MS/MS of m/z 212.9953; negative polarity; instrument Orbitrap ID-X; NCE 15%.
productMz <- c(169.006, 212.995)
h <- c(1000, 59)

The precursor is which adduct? [M-H]-
Q: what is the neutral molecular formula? C9H7ClO4
Structure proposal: O=C(O)c1ccc(Cl)c2c1OCCO2
Which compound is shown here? 8-chloro-2,3-dihydro-1,4-benzodioxine-5-carboxylic acid
